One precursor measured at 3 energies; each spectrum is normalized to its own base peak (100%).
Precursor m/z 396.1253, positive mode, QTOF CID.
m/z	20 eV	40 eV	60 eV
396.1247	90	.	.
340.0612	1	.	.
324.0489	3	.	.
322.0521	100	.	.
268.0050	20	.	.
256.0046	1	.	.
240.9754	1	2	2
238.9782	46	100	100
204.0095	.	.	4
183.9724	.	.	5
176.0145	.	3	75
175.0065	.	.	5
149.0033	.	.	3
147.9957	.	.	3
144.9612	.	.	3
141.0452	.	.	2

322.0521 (C15H14Cl2N3O+) rules the low-energy spectrum, and 238.9782 (C10H5Cl2N2O+) rules the high-energy one.
Q: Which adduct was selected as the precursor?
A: [M+H]+
Q: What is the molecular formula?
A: C19H23Cl2N3O2
Q: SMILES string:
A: CC(C)COC1CCN(C(=O)c2ccn(-c3ccc(Cl)c(Cl)c3)n2)CC1
